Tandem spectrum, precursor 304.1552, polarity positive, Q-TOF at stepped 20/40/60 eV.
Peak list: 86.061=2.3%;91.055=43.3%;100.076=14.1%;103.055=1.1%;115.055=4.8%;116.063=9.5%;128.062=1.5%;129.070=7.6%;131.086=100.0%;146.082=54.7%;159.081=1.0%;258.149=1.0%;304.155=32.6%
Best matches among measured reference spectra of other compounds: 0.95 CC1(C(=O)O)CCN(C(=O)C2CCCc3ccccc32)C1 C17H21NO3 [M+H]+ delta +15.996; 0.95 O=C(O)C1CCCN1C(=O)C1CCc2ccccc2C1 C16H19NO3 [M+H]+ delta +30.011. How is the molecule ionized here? [M+H]+. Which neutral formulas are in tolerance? C14H22FNO5 (-0.9 ppm), C17H21NO4 (+2.9 ppm), C18H22FNS (+7.3 ppm), C10H18FN7O3 (+7.9 ppm), C8H20F3N7S (+8.7 ppm); 23 CHNOPSFCl formulas within 10 ppm. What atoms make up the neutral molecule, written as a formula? C17H21NO4. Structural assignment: COC1(C(=O)O)CCN(C(=O)C2CCc3ccccc3C2)C1.
